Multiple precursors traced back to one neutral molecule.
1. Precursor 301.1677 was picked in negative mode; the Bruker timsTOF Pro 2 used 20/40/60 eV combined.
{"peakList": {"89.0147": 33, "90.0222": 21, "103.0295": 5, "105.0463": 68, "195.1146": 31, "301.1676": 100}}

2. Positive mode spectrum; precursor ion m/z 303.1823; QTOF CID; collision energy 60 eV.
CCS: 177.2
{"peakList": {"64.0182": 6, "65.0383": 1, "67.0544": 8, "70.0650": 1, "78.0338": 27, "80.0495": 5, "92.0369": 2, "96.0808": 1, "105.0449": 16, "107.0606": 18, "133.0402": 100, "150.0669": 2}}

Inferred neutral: 302.1750 from 301.1677 as [M-H]-, 302.1750 from 303.1823 as [M+H]+
Molecular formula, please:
C16H22N4O2
Q: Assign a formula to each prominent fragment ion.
from the [M-H]- precursor, 195.1146 C10H15N2O2-; 105.0463 C6H5N2-; 103.0295 C6H3N2-; 90.0222 C5H2N2-; 89.0147 C5HN2-
Write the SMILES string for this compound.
C1(NC(=O)c2ccc(C#N)n2C)CCCC1N1CCC(O)C1
